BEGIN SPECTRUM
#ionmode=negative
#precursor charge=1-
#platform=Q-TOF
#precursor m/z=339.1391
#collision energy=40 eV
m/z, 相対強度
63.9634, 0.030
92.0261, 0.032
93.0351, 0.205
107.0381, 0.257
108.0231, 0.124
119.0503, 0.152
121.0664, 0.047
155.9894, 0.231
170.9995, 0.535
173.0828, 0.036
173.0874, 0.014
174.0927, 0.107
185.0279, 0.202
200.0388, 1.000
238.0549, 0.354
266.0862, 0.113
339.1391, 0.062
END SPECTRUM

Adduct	[M-H]-
Formula	C16H24N2O4S
Smiles	CCNC(=O)C1(NS(=O)(=O)c2ccc(OCC)cc2)CCCC1
